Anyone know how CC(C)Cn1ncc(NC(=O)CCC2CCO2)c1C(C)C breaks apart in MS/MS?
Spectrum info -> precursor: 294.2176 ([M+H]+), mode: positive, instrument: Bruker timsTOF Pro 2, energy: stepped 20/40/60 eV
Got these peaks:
ms2 = {294.2181: 1.00, 182.1660: 0.28, 276.2076: 0.26, 264.2075: 0.23, 234.1605: 0.16, 82.0403: 0.13, 110.0357: 0.12, 140.1190: 0.11, 138.1033: 0.11, 84.0560: 0.11, 208.1451: 0.10}
